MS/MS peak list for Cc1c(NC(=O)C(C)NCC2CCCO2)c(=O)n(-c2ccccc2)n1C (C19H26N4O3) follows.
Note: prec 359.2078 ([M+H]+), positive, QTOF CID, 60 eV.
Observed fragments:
strong (>30%): 77.0388 83.0605 84.0811 85.0649 94.0652 118.0656 128.1076 137.0717
medium (5-30%): 67.0546 82.0653 104.0493 109.0398 110.0972 130.0656 147.0922 159.0926
